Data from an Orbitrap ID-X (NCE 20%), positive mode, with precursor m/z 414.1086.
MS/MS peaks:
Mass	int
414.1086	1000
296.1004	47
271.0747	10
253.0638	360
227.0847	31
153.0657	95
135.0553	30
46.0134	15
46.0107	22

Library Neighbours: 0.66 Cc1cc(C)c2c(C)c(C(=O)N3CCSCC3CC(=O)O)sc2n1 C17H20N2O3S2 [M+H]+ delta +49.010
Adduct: [M+H]+
Candidate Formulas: C18H18F3N3O3S (-1.9 ppm), C20H16FN3O6 (-2.4 ppm), C16H12F5N7O (-2.5 ppm); 105 CHNOPSFCl formulas within 5 ppm
Formula: C18H18F3N3O3S
Fragments: 296.1004 C14H13F3N3O+, 253.0638 C11H13N2O3S+, 227.0847 C10H15N2O2S+
Rdbe: 10
Smiles: O=C(Nc1ccccc1C(F)(F)F)c1c2c(nn1C1CCS(=O)(=O)C1)CCC2
